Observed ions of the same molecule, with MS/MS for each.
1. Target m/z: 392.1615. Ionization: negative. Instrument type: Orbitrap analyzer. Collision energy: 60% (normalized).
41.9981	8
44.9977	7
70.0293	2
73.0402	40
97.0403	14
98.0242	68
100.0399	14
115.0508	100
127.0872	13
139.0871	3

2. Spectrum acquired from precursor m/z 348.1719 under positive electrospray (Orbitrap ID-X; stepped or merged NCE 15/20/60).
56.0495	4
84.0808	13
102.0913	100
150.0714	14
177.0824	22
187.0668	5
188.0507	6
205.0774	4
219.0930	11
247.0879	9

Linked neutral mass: 347.1633 from 392.1615 as [M+HCOO]-, 347.1646 from 348.1719 as [M+H]+
FORMULA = C18H22FN3O3
FRAGMENTS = from the [M+HCOO]- precursor, 127.0872 C6H11N2O-, 115.0508 C4H7N2O2-, 100.0399 C4H6NO2-, 98.0242 C4H4NO2-, 97.0403 C4H5N2O-
SMILES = C1CC(CO)CN1C(=O)C(Cc1c[nH]c2cc(F)ccc12)NC(C)=O
